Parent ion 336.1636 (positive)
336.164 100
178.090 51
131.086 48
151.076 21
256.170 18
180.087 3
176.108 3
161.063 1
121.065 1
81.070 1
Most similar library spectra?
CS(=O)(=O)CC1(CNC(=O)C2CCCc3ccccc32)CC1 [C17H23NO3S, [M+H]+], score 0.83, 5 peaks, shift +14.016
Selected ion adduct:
[M+H]+
Computed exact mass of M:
335.1555
Formula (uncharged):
C18H25NO3S
Major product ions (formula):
256.170 C17H22NO+; 178.090 C7H16NO2S+; 131.086 C10H11+
Contained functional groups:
amide; sulfone; benzene ring
Structure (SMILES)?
CS(=O)(=O)C1CCCC(NC(=O)C2CCCc3ccccc32)C1
MS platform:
Bruker timsTOF Pro 2
Collision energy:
20 eV
Collision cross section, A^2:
176.2
